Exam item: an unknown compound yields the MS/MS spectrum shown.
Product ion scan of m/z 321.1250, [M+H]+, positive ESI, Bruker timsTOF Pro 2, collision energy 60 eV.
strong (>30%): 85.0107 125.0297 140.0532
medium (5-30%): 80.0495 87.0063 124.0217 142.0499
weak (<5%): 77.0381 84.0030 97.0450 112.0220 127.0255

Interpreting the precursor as [M+H]+ gives M = 321.1250 - 1.0073, i.e. 320.1177 Da.
Taking C14H19F3N2OS from the 58 candidates at 10 ppm (+2.2 ppm error, RDBE 5).
Annotated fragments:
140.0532 C7H10NS+, loss of C7H10F3NO
125.0297 C6H7NS+, loss of C8H13F3NO
124.0217 C6H6NS+, loss of C8H14F3NO
112.0220 C5H6NS+, loss of C9H14F3NO
97.0450 C6H6F+, loss of C8H14F2N2OS
80.0495 C5H6N+, loss of C9H14F3NOS
With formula C14H19F3N2OS, the structure that explains the spectrum is CCc1nc(C(C)NC(=O)C2(C(F)(F)F)CCCC2)cs1.
